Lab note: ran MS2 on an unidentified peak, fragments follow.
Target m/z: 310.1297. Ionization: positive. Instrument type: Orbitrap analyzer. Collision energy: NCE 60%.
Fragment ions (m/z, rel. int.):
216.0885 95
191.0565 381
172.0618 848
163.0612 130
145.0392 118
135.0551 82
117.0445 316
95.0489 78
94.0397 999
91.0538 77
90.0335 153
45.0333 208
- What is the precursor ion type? [M+H]+
- Theoretical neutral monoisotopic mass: 309.1226
- List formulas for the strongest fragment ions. 216.0885 C10H10N5O+; 172.0618 C8H6N5+; 135.0551 C7H7N2O+; 95.0489 C6H7O+; 94.0397 C4H4N3+; 91.0538 C7H7+; 45.0333 C2H5O+
- The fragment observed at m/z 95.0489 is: C6H7O+
- What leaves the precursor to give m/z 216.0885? C6H6O
- Deduce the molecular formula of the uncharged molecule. C16H15N5O2
- Total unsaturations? 12
- Structure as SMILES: O=C(NCCOc1ccccc1)c1ccc(-n2cccn2)nn1
